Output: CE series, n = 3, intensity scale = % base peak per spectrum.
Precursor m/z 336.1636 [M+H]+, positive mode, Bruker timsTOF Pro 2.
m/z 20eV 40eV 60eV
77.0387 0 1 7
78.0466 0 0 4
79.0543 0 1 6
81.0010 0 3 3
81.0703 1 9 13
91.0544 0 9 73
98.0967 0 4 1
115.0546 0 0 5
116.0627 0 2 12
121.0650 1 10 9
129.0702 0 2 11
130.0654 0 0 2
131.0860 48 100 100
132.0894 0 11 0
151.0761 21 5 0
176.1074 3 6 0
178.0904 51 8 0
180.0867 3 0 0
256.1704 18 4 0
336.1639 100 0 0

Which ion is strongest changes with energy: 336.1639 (C18H26NO3S+) at the low end, 131.0860 (C10H11+) at the high end.
Q: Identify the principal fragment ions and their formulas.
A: 256.1704 C17H22NO+, 178.0904 C7H16NO2S+, 131.0860 C10H11+, 129.0702 C10H9+, 121.0650 C8H9O+, 116.0627 C9H8+, 91.0544 C7H7+, 81.0703 C6H9+
Q: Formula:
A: C18H25NO3S
Q: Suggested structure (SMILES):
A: CS(=O)(=O)C1CCCC(NC(=O)C2CCCc3ccccc32)C1
